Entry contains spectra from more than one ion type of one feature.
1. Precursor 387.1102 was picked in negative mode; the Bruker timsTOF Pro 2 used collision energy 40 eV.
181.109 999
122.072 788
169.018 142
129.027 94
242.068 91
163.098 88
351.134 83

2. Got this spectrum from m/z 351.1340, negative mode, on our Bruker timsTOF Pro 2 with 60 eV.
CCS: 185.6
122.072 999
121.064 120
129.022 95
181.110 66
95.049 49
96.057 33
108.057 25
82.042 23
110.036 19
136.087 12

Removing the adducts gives 352.1408 from 387.1102 as [M+Cl]-, 352.1413 from 351.1340 as [M-H]-.
{"formula": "C15H21ClN6O2", "fragments": "from the [M-H]- precursor, 181.110 C8H13N4O-; 129.022 C5H6ClN2-; 122.072 C6H8N3-; 96.057 C4H6N3-; 95.049 C6H7O-", "smiles": "Cc1n[nH]c(C2CCC(CNC(=O)Cn3nc(C)c(Cl)c3C)O2)n1"}
